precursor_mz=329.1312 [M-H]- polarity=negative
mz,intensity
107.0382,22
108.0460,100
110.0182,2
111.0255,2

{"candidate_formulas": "C18H19FN2O3 (+1.5 ppm), C13H23ClN6S (-2.6 ppm), C10H23FN4O5S (+3.5 ppm); 57 CHNOPSFCl formulas within 10 ppm", "formula": "C18H19FN2O3", "rdbe": "10", "groups": "amide; phenol; benzene ring; pyridine; piperidine; aryl fluoride", "smiles": "O(c1ccncc1C)C1CCN(C(=O)c2cccc(F)c2O)CC1", "name": "2-fluoro-6-{4-[(3-methylpyridin-4-yl)oxy]piperidine-1-carbonyl}phenol", "instrument": "Bruker timsTOF Pro 2", "collision_energy": "60 eV", "ccs": "182.1"}
